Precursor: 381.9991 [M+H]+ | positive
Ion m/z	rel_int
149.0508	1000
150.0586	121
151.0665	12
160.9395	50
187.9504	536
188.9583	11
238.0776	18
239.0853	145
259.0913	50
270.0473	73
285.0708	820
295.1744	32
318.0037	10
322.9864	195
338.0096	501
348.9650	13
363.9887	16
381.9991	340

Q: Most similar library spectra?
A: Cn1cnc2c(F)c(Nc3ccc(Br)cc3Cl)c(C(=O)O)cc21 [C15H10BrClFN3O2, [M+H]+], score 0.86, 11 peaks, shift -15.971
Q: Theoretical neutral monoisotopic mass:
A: 380.9924
Q: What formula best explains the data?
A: C15H10BrF2N3O2
Q: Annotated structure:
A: Cn1cnc2c(F)c(Nc3ccc(Br)cc3F)c(C(=O)O)cc21
Q: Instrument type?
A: Orbitrap ID-X
Q: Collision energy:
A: 45% (normalized)
